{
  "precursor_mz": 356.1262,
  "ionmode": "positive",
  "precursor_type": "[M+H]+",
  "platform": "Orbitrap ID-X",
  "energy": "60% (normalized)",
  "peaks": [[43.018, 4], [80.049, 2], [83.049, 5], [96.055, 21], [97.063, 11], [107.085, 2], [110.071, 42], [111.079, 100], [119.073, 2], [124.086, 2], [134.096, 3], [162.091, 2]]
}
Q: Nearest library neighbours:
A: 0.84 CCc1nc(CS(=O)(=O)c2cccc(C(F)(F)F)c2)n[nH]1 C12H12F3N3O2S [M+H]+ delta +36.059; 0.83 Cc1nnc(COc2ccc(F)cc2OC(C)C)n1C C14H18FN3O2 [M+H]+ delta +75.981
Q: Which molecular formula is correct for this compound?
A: C15H21N3O5S
Q: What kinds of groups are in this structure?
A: ester, methoxy, sulfonamide, furan, pyrazole
Q: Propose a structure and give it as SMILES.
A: CCCC(C)c1cc(NS(=O)(=O)c2cc(C(=O)OC)oc2C)n[nH]1
